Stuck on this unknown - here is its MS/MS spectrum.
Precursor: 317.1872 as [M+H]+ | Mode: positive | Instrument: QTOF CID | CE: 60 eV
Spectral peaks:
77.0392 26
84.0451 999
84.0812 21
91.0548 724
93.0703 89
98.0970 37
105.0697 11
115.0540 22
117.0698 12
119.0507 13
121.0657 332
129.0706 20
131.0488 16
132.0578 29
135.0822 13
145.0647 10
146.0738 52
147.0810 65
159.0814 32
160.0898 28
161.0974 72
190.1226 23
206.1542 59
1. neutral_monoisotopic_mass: 316.1787
2. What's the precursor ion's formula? C18H25N2O3+
3. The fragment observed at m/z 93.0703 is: C7H9+
4. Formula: C18H24N2O3
5. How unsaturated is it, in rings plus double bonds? 8
6. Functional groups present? amide, lactam, methoxy, benzene ring, piperidine
7. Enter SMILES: COc1ccccc1CC1CCN(C(=O)C2CCC(=O)N2)CC1
